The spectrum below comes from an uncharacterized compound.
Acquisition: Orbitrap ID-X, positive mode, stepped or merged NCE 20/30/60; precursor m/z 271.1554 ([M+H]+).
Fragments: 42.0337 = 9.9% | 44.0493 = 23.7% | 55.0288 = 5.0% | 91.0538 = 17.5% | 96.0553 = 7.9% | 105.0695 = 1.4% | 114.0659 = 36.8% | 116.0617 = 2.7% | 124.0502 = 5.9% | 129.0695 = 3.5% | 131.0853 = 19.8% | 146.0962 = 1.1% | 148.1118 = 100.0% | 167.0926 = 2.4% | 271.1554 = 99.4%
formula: C15H18N4O
groups: amide, benzene ring
smiles: Cc1nc(CC(=O)N2Cc3ccccc3CC2C)n[nH]1
